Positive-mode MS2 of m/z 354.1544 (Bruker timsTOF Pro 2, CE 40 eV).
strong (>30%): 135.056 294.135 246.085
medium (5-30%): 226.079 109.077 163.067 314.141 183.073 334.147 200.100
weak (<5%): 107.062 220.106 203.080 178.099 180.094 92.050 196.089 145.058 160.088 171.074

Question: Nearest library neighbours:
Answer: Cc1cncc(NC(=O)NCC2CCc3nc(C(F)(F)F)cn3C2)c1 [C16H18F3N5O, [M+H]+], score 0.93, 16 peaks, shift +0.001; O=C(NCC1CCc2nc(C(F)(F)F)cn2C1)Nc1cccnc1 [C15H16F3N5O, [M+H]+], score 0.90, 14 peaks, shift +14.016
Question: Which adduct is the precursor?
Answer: [M+H]+
Question: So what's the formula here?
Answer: C16H18F3N5O
Question: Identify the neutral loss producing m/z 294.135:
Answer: F3H3
Question: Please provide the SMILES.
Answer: Cc1ccncc1NC(=O)NCC1CCc2nc(C(F)(F)F)cn2C1
